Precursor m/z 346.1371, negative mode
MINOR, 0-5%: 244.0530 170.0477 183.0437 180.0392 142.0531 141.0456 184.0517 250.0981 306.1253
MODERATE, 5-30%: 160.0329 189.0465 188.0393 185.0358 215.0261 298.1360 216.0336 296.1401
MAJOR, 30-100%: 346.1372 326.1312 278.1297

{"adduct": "[M-H]-", "candidate_formulas": "C18H19F2N3O2 (-0.5 ppm), C13H25N5O2S2 (-1.7 ppm), C15H26ClN3O2S (+2.7 ppm), C20H26ClNS (-8.8 ppm); 61 CHNOPSFCl formulas within 10 ppm", "formula": "C18H19F2N3O2", "fragments": "326.1312 C18H17FN3O2-, 278.1297 C17H16N3O-, 189.0465 C10H6FN2O-", "groups": "amide; benzene ring; piperidine; pyrazole", "smiles": "c1(OC(F)F)cccc(-c2n[nH]cc2C(=O)N2CCCC3(CC3)C2)c1", "instrument": "Bruker timsTOF Pro 2", "collision_energy": "40 eV", "ccs": "190.3"}
